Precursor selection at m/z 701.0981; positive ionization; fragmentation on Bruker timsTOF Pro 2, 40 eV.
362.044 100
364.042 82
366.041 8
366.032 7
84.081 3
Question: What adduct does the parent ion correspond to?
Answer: [2M+Na]+
Question: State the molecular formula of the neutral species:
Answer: C15H15Cl2N3O2
Question: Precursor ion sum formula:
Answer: C30H30Cl4N6NaO4+
Question: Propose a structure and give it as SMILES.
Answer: O=C(Cc1cccc(Cl)c1Cl)N1CCCCC1c1ncon1
Question: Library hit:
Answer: 2-(2,3-dichlorophenyl)-1-[2-(1,2,4-oxadiazol-3-yl)piperidin-1-yl]ethan-1-one
